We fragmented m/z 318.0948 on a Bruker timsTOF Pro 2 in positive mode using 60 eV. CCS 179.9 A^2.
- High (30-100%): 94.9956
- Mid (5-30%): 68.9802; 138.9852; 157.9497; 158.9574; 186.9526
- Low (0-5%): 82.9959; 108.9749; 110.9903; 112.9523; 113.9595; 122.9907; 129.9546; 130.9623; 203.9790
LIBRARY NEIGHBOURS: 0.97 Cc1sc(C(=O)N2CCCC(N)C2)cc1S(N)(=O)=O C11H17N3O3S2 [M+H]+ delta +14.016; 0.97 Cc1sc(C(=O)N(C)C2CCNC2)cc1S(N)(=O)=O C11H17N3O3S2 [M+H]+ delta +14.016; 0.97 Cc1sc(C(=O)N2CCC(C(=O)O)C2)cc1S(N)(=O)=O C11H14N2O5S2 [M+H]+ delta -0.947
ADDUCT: [M+H]+
FORMULA: C12H19N3O3S2
PRECURSOR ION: C12H20N3O3S2+
FRAGMENTS: 186.9526 C6H3O3S2+; 158.9574 C5H3O2S2+; 130.9623 C4H3OS2+; 122.9907 C6H3OS+; 94.9956 C5H3S+
SMILES: Cc1sc(C(=O)N2CC(C)NC(C)C2)cc1S(N)(=O)=O
NAME: 5-(3,5-dimethylpiperazine-1-carbonyl)-2-methylthiophene-3-sulfonamide
